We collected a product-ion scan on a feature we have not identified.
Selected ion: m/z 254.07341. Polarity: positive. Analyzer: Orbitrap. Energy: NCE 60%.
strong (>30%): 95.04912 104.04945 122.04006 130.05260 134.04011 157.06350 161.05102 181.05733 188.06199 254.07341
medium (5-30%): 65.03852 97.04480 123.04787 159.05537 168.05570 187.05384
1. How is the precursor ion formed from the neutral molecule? [M+H]+
2. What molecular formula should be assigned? C11H9F2N3O2
3. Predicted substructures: carboxylic acid; pyrazole; pyrimidine
4. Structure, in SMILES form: O=C(O)c1cnn2c(C(F)F)cc(C3CC3)nc12
